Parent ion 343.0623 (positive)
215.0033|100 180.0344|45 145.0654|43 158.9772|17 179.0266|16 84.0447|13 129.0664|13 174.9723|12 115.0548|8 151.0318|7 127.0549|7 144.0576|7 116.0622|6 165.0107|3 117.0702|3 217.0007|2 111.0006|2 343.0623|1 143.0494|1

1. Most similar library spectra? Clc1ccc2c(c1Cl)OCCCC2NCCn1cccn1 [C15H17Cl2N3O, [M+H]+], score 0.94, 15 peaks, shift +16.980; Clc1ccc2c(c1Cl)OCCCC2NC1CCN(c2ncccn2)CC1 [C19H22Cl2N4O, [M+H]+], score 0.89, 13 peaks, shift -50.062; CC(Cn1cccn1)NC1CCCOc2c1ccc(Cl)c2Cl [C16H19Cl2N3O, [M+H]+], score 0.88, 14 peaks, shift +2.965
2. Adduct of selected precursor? [M+H]+
3. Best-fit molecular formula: C15H16Cl2N2O3
4. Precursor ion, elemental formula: C15H17Cl2N2O3+
5. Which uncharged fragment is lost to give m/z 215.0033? C5H8N2O2
6. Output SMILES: c12c(ccc(Cl)c1Cl)C(NC(=O)C1CCC(=O)N1)CCCO2
7. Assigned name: (2R)-N-(8,9-dichloro-2,3,4,5-tetrahydro-1-benzoxepin-5-yl)-5-oxopyrrolidine-2-carboxamide
8. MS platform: Bruker timsTOF Pro 2
9. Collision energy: 20/40/60 eV combined
10. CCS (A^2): 179.3
